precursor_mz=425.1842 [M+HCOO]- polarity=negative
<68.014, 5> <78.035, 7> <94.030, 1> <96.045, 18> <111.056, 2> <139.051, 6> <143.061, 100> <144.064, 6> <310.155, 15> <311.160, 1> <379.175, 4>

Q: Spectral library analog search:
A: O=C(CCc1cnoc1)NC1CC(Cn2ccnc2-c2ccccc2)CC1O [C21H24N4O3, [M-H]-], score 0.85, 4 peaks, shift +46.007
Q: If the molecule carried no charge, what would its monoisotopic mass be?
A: 380.1848
Q: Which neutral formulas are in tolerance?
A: C14H30ClN6O2P (+0.9 ppm), C21H24N4O3 (+3.0 ppm), C18H34ClO4P (-6.1 ppm), C18H26ClFN6 (-8.3 ppm), C15H29FN4O4S (-8.8 ppm); 64 CHNOPSFCl formulas within 10 ppm
Q: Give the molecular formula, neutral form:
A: C21H24N4O3
Q: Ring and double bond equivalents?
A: 12
Q: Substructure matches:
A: amide; alcohol; benzene ring; imidazole
Q: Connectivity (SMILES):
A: O=C(CCc1ccon1)NC1CC(Cn2ccnc2-c2ccccc2)CC1O
Q: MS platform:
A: Bruker timsTOF Pro 2
Q: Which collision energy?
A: 40 eV
Q: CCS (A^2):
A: 202.4
